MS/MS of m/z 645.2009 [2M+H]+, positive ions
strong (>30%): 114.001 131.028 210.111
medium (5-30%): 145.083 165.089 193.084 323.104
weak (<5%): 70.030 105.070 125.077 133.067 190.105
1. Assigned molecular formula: C13H17F3N2O2S
2. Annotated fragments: 210.111 C9H15F3NO+, 165.089 C8H12F3+, 145.083 C8H11F2+
3. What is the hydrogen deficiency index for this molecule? 5
4. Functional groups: amide, thiazole, trifluoromethyl
5. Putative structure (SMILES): C(C(=O)NCc1csc(=O)[nH]1)C1CCC(C(F)(F)F)CC1
6. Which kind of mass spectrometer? Bruker timsTOF Pro 2
7. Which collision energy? 60 eV
8. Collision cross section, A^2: 232.7
